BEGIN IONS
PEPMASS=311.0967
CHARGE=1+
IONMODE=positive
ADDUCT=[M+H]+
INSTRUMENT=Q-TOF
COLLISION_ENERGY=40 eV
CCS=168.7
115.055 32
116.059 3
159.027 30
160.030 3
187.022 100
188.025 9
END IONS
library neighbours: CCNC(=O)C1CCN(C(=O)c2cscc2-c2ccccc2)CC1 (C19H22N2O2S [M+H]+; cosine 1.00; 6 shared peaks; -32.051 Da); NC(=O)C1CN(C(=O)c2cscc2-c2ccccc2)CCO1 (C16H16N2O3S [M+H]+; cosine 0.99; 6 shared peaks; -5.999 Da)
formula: C16H14N4OS
precursor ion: C16H15N4OS+
smiles: O=C(c1sccc1-c1ccccc1)N1CC(n2ccnn2)C1
name: 1-[1-(3-phenylthiophene-2-carbonyl)azetidin-3-yl]-1H-1,2,3-triazole
